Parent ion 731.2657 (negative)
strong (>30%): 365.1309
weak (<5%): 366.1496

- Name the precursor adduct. [2M-H]-
- Calc. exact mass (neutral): 366.1362
- Empirical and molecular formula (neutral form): C16H22N4O4S
- Which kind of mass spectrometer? Bruker timsTOF Pro 2
- Collision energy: 20 eV
- CCS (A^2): 271.8
